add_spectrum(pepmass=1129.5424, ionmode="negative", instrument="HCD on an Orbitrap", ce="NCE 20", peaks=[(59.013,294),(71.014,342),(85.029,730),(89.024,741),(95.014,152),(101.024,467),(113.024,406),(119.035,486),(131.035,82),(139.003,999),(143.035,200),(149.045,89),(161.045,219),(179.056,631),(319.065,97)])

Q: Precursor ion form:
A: [M-H]-
Q: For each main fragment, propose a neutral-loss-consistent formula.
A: 179.056 C6H11O6-; 119.035 C4H7O4-; 101.024 C4H5O3-; 89.024 C3H5O3-; 85.029 C4H5O2-
Q: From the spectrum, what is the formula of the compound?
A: C55H86O24
Q: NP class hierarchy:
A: Terpenoids / Triterpenoids
Q: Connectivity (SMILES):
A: CC=C(C)C(=O)OC1C(O)C2(COC(C)=O)C(O)CC3(C)C(=CCC4C5(C)CCC(OC6OC(C(=O)O)C(OC7OC(CO)C(O)C(O)C7O)C(O)C6OC6OC(CO)C(O)C(O)C6O)C(C)(CO)C5CCC43C)C2CC1(C)C
